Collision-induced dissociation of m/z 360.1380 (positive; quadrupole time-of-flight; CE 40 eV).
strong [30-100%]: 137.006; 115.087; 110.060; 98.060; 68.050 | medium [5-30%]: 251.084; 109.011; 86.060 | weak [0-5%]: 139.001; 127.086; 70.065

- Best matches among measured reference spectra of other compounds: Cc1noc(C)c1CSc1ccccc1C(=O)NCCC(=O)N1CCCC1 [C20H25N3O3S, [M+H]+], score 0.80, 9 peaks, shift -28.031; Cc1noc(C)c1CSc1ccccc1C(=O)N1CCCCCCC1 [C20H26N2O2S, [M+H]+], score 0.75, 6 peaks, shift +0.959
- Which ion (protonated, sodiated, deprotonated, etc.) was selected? [M+H]+
- Deduce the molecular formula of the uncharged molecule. C18H21N3O3S
- What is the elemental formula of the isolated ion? C18H22N3O3S+
- Assign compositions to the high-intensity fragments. 251.084 C12H15N2O2S+; 137.006 C7H5OS+; 115.087 C5H11N2O+; 110.060 C6H8NO+; 109.011 C6H5S+; 98.060 C5H8NO+; 86.060 C4H8NO+; 68.050 C4H6N+
- Any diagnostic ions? 70.065 = pyrrolinium (proline/pyrrolidine immonium)
- Which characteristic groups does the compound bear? amide, thioether, benzene ring, pyrrolidine
- Annotated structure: Cc1noc(C)c1CSc1ccccc1C(=O)N1CCC(C(N)=O)C1
